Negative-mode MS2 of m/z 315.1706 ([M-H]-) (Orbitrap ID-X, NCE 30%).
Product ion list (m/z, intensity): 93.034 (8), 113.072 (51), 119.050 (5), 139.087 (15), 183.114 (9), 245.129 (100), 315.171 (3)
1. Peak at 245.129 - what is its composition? C14H17N2O2-
2. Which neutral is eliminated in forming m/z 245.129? C4H6O
3. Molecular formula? C18H24N2O3
4. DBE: 8
5. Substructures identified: amide; benzene ring; pyrrolidine
6. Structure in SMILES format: CCCC(=O)N1CCCC1C(=O)NC1COc2ccccc2C1
